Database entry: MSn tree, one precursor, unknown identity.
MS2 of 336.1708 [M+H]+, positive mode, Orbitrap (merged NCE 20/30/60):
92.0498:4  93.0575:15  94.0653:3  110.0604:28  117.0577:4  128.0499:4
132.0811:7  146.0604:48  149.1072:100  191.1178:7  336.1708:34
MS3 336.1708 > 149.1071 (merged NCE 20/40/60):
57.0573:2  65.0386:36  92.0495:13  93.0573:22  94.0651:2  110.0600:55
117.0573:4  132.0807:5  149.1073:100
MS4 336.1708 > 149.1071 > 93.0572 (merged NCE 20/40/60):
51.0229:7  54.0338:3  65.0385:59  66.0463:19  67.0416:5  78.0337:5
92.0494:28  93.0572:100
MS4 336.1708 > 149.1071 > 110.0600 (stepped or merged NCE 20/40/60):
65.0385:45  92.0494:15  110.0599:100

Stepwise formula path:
C20H22N3O2+ -(C11H9NO2)-> C9H13N2+ -(C3H6N)-> C6H7N+
Question: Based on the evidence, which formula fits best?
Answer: C20H21N3O2
Question: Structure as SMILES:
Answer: O=C1CC(CC(=O)N(Cc2ccccn2)C2CC2)c2ccccc2N1
